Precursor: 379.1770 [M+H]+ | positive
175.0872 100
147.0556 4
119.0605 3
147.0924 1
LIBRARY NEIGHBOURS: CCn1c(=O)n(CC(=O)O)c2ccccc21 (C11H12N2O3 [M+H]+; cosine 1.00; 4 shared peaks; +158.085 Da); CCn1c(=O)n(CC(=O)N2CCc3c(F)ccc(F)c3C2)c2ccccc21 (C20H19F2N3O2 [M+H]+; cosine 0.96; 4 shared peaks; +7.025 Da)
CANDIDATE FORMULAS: C21H22N4O3 (+1.4 ppm), C19H19FN8 (-5.1 ppm), C21H22F4N2 (-5.8 ppm), C11H25F3N6O3S (+9.6 ppm); 89 CHNOPSFCl formulas within 10 ppm
FORMULA: C21H22N4O3
PRECURSOR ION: C21H23N4O3+
FRAGMENTS: 175.0872 C10H11N2O+; 147.0556 C8H7N2O+; 119.0605 C7H7N2+
SMILES: c1ccc2c(c1)n(CC(=O)Nc1cccc(C3CCC(=O)N3)c1)c(=O)n2CC
INSTRUMENT: Bruker timsTOF Pro 2
COLLISION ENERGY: 40 eV
CCS: 186.3
